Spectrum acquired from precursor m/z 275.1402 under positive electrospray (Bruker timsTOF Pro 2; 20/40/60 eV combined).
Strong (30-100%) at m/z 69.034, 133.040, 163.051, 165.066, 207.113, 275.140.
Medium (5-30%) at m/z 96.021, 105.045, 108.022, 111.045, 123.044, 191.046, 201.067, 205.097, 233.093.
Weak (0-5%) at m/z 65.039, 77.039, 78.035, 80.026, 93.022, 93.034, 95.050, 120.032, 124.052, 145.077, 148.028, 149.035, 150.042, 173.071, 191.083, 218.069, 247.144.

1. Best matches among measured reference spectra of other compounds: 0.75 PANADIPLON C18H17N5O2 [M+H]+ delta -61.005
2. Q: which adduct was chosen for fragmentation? [M+H]+
3. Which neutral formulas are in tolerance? C14H23ClO3 (-2.4 ppm), C15H18N2O3 (+4.3 ppm), C15H18F4 (-5.6 ppm); 20 CHNOPSFCl formulas within 10 ppm
4. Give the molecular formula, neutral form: C15H18N2O3
5. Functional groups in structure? methoxy; benzene ring
6. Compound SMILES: COc1cc(-c2noc(C3CC3)n2)ccc1OC(C)C
7. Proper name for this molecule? 5-cyclopropyl-3-[3-methoxy-4-(propan-2-yloxy)phenyl]-1,2,4-oxadiazole
